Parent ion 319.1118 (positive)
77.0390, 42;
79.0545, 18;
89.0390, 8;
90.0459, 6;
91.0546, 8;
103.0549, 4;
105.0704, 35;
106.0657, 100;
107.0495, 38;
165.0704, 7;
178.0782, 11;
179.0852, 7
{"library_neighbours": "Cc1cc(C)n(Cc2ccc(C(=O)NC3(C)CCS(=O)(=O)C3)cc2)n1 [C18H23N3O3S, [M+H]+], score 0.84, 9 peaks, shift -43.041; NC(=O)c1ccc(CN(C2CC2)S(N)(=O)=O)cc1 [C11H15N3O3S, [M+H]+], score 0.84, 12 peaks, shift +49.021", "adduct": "[M+H]+", "candidate_formulas": "C16H18N2O3S (+2.2 ppm), C8H22N4O5S2 (+4.3 ppm), C9H12F6N6 (+5.5 ppm), C9H23N2O6PS (+9.7 ppm); 66 CHNOPSFCl formulas within 10 ppm", "formula": "C16H18N2O3S", "fragments": "106.0657 C7H8N+, 105.0704 C8H9+, 89.0390 C7H5+, 79.0545 C6H7+, 77.0390 C6H5+", "diagnostic_ions": "91.0546 = benzyl/tropylium, 77.0390 = phenyl", "smiles": "Cc1ccccc1CC(=O)NCc1ccc(S(N)(=O)=O)cc1", "instrument": "Bruker timsTOF Pro 2", "collision_energy": "60 eV", "ccs": "181.4"}
